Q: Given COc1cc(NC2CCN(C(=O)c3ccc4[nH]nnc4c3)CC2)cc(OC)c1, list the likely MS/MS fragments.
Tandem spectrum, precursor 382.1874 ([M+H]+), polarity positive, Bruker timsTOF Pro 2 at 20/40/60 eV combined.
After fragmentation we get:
382.1891 [100], 229.1094 [27], 166.0872 [11], 154.0875 [14], 146.0360 [78], 118.0300 [51], 90.0348 [17]
CCS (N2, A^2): 194.2
